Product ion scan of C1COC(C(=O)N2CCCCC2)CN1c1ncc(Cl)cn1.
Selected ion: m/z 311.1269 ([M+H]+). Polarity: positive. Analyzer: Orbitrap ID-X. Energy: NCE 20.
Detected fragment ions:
BIG PEAKS (>30%):
311.1271 [C14H20ClN4O2+]
MID-SIZE PEAKS (5-30%):
86.0962 [C5H12N+]	198.0428 [C8H9ClN3O+]
SMALL PEAKS (<5%):
226.0380 [C9H9ClN3O2+]
